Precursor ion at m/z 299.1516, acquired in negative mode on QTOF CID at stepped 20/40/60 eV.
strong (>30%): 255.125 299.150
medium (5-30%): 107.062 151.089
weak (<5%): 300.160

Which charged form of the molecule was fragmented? [M-H]-. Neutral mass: 300.1586. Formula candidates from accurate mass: C16H20N4O2 (+0.8 ppm), C9H20N10S (-1.5 ppm), C12H25FO7 (+1.5 ppm), C14H19F3N4 (+9.0 ppm), C12H26ClFN2O3 (-9.1 ppm); 27 CHNOPSFCl formulas within 10 ppm. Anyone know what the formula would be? C16H20N4O2. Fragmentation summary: 255.125 C14H15N4O-; 151.089 C8H11N2O-; 107.062 C6H7N2-. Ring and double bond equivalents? 9. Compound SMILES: Cc1ccc(CNC(=O)c2n[nH]c3c2CC(C)OC3C)nc1.
